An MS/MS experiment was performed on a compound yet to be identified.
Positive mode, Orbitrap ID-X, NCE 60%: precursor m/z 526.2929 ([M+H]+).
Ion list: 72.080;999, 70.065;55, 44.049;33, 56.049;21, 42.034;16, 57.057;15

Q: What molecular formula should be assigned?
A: C30H35N7O2
Q: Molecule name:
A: Almonertinib
Q: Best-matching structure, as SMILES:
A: C=CC(=O)Nc1cc(Nc2nccc(-c3cn(C4CC4)c4ccccc34)n2)c(OC)cc1N(C)CCN(C)C
